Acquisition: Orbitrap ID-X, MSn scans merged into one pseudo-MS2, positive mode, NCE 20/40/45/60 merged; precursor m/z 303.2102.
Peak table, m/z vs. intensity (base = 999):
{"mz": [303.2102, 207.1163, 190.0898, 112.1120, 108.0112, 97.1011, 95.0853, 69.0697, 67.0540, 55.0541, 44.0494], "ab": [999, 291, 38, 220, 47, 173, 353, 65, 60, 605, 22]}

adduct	[M+H]+
precursor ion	C15H31N2O2S+
fragments	207.1163 C8H19N2O2S+; 112.1120 C7H14N+; 108.0112 C2H6NO2S+; 97.1011 C7H13+; 95.0853 C7H11+; 69.0697 C5H9+; 67.0540 C5H7+; 55.0541 C4H7+
formula	C15H30N2O2S
smiles	S(C)(=O)(=O)NC1CCCCC1CNC(C)C1CCCC1
